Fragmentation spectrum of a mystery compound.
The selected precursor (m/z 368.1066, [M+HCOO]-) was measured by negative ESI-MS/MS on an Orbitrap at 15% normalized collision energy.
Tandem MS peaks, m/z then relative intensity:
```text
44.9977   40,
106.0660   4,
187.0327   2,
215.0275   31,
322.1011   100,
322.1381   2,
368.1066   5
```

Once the [M+HCOO]- adduct is accounted for, M = 368.1066 - 44.9982 = 323.1084 Da.
We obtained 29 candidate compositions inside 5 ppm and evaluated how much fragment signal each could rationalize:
C10H21N5O3S2 -0.6 ppm, 76%
C10H13N9O4 -2.0 ppm, 76%
C18H17N3OS -2.6 ppm, 76%
C12H16F3N3O4 -2.8 ppm, 76%
Tie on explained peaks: C18H17N3OS vs C10H13N9O4. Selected C18H17N3OS at -2.6 ppm, RDBE 12.
Fragment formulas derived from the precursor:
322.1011 C18H16N3OS-, loss of formic acid from the adduct (CH2O2)
215.0275 C11H7N2OS-, loss of C8H11NO2
106.0660 C7H8N-, loss of C12H10N2O3S
In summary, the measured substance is Cc1cccc(NC(=O)NCc2cncc(-c3ccsc3)c2)c1, of composition C18H17N3OS.
